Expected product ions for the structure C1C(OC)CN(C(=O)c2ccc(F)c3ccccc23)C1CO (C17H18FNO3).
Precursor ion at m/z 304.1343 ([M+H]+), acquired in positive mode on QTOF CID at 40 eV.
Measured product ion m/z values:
173.0404: 999
145.0453: 499
CCS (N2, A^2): 166.8
